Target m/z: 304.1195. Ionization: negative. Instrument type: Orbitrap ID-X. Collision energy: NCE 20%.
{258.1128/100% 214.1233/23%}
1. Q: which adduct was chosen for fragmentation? [M+HCOO]-
2. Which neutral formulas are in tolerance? C8H17N7OS (-0.9 ppm), C15H17NO3 (+1.8 ppm), C13H19F2NS (+2.6 ppm); 7 CHNOPSFCl formulas within 5 ppm
3. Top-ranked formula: C15H17NO3
4. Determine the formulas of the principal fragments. 258.1128 C15H16NO3-; 214.1233 C14H16NO-
5. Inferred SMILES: C1(C(=O)Nc2ccc(C)c(C(=O)O)c2)C2CCCC21
